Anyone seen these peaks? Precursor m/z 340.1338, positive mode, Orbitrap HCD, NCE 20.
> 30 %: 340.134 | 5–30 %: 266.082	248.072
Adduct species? [M+H]+
Formula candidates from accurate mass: C20H18FNO3 (-1.6 ppm), C11H20F2N5O3P (-1.9 ppm), C15H27ClFNS2 (+2.3 ppm), C14H24Cl2FN3O (-4.5 ppm); 31 CHNOPSFCl formulas within 5 ppm
Elemental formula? C20H18FNO3
What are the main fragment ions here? 248.072 C13H11FNO3+
Which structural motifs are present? ketone, methoxy, benzene ring, pyridine, aryl fluoride
Assigned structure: COCCn1cc(C(=O)c2ccc(C)cc2)c(=O)c2cc(F)ccc21
